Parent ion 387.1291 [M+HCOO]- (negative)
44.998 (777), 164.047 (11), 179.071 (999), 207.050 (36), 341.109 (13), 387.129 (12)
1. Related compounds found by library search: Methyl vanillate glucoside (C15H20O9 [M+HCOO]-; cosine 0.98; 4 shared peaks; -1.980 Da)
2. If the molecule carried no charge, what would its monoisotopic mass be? 342.1315
3. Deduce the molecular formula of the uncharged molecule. C16H22O8
4. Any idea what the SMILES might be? CCC(=O)c1ccc(OC2OC(CO)C(O)C(O)C2O)c(OC)c1
5. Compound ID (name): Praeroside
6. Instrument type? Orbitrap ID-X
7. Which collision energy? 20% (normalized)
